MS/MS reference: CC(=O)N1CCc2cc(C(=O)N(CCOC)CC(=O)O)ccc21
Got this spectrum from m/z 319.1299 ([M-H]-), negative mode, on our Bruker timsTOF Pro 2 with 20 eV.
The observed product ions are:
HIGH (> 30 %): m/z 201.104, 243.114, 273.124, 275.140, 319.129
MID (5–30 %): m/z 160.076, 233.129
LOW (≤ 5 %): m/z 225.103, 231.114, 241.103
CCS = 190.9
